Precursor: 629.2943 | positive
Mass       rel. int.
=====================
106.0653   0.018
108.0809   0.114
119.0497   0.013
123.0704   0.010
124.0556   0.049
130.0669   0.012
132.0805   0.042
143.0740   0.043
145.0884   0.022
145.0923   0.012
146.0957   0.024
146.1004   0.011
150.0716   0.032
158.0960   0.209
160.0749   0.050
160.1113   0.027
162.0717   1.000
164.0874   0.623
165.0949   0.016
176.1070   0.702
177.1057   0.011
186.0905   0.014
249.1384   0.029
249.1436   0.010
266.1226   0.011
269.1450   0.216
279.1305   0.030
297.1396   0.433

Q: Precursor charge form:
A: [2M+H]+
Q: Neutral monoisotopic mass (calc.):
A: 314.1431
Q: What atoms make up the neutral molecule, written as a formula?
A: C18H19FN2O2
Q: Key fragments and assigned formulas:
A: 176.1070 C11H14NO+; 164.0874 C10H11FN+; 162.0717 C10H9FN+
Q: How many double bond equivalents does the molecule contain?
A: 10
Q: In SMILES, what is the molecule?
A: O=C1C(Nc2cccc(CO)c2)CCCN1c1ccccc1F
Q: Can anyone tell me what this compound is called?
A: 1-(2-fluorophenyl)-3-{[3-(hydroxymethyl)phenyl]amino}piperidin-2-one
Q: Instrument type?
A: Bruker timsTOF Pro 2
Q: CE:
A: 60 eV
Q: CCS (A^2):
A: 236.3
